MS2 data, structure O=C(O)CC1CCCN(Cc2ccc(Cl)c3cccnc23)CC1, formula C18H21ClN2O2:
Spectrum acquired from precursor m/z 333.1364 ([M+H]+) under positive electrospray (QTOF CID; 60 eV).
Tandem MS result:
	114.0470 (rel. 6)
	140.0500 (rel. 7) <C10H6N+>
	141.0576 (rel. 100) <C10H7N+>
	149.0157 (rel. 2)
	150.0117 (rel. 3)
	176.0265 (rel. 92) <C10H7ClN+>
